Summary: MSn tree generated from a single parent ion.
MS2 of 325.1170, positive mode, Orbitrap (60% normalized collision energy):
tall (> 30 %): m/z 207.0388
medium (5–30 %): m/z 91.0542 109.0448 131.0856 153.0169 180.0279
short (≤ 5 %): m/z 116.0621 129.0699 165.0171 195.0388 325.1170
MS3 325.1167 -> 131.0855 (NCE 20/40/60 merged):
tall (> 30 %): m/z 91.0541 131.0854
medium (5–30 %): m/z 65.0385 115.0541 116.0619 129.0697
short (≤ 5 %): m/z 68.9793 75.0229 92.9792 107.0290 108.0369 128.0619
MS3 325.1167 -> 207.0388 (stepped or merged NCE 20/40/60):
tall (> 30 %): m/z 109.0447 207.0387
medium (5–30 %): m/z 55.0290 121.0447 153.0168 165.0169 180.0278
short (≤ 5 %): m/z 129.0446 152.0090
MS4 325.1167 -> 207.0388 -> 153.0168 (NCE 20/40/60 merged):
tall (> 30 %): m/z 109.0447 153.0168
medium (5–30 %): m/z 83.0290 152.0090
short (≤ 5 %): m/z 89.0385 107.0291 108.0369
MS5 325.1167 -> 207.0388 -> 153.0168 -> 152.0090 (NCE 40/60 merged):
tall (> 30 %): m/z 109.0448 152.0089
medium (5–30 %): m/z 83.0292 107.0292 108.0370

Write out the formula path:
C19H18FN2S+ -(C9H7FN2S)-> C10H11+
C19H18FN2S+ -(C9H10)-> C10H8FN2S+ -(C2H2N2)-> C8H6FS+ -(H)-> C8H5FS+
Adduct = [M+H]+
Formula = C19H17FN2S
Smiles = Fc1ccc(-c2csc(N3CCC(c4ccccc4)C3)n2)cc1
